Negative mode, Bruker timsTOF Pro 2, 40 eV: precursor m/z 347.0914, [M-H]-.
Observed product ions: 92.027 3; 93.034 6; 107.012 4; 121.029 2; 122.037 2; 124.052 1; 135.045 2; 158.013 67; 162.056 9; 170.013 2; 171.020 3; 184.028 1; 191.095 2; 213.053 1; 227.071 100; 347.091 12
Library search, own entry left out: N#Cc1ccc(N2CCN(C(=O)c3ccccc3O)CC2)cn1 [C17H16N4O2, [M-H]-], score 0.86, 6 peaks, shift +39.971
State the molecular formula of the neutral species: C16H17ClN4O3
Which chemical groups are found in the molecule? amide, phenol, methoxy, benzene ring, piperazine, pyrimidine, aryl chloride
What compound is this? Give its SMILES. COc1ncc(Cl)c(N2CCN(C(=O)c3ccc(O)cc3)CC2)n1
Any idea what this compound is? 4-[4-(5-chloro-2-methoxypyrimidin-4-yl)piperazine-1-carbonyl]phenol
